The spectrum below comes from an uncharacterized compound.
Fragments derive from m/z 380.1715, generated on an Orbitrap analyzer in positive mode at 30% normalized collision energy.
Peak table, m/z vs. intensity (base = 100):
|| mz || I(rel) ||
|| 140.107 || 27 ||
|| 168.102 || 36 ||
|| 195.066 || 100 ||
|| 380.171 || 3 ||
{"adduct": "[M+H]+", "formula": "C19H25NO7", "smiles": "CN1C2CCC1CC(OC(=O)c1cc(OC)c(OC)c(OC)c1)(C(=O)O)C2"}
